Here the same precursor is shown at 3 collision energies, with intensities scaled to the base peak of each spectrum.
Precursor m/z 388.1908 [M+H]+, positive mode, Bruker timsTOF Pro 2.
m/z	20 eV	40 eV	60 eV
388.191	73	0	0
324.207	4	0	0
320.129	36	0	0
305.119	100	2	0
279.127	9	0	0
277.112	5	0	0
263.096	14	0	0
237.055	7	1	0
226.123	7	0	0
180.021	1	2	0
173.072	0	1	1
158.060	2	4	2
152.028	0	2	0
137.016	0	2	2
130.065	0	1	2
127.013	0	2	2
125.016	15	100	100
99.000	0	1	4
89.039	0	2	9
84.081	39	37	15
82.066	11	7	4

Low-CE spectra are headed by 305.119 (C15H18ClN4O+); high-CE spectra are headed by 125.016 (C7H6Cl+).
Annotate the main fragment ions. 320.129 C15H19ClN5O+; 305.119 C15H18ClN4O+; 125.016 C7H6Cl+; 84.081 C5H10N+; 82.066 C5H8N+. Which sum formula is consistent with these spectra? C20H26ClN5O. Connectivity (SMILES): n1nn(C2CCNCC2)cc1C(=O)N(Cc1ccccc1Cl)C1CCCC1.
